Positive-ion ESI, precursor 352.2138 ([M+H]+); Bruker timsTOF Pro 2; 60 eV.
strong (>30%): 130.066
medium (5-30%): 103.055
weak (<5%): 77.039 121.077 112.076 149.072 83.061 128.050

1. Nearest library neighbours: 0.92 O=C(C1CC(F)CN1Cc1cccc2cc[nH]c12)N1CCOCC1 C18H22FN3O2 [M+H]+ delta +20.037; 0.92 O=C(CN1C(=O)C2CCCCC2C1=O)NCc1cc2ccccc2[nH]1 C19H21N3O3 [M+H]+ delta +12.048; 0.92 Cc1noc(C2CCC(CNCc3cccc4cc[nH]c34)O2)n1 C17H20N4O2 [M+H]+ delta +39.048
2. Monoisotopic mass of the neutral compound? 351.2059
3. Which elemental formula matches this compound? C20H25N5O
4. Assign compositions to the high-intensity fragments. 130.066 C9H8N+, 121.077 C7H9N2+, 112.076 C6H10NO+, 77.039 C6H5+
5. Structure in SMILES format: CCN1C(=O)CC(CNCc2cccc3[nH]ccc23)C1c1nccn1C
